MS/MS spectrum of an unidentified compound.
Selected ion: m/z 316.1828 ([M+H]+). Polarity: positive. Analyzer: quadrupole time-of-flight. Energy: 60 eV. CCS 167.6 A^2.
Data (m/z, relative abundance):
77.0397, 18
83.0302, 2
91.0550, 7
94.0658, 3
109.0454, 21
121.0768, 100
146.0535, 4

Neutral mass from [M+H]+: 316.1828 - 1.0073 = 315.1755 Da.
Elemental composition C18H22FN3O (+2.6 ppm, RDBE 9), picked from 22 formulas within 10 ppm.
Identify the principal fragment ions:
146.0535 C10H7F+, loss of C8H16N3O
109.0454 C7H6F+, loss of C11H17N3O; fluorobenzyl
Candidate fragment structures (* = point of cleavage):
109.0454 *Cc1cccc(F)c1
Structure: c1c(CNC(=O)CC(C)Cc2cccc(F)c2)nn2c1CCC2 (C18H22FN3O).
